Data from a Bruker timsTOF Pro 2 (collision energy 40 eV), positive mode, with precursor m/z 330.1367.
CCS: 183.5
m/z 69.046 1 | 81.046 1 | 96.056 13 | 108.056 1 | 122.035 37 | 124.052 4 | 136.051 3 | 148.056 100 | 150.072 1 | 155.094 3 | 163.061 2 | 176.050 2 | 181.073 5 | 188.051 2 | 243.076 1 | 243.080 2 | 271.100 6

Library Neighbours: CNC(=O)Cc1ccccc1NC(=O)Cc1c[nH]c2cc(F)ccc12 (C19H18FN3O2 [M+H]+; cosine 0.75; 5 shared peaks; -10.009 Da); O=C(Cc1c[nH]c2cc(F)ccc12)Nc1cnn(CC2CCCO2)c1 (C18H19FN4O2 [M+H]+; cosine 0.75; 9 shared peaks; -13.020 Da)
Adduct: [M+H]+
Candidate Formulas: C16H16FN5O2 (+1.9 ppm), C12H24FNO6S (-4.3 ppm), C11H16F5N5O (+5.8 ppm); 45 CHNOPSFCl formulas within 10 ppm
Formula: C16H16FN5O2
Smiles: CNC(=O)Cn1cc(NC(=O)Cc2c[nH]c3cc(F)ccc23)cn1
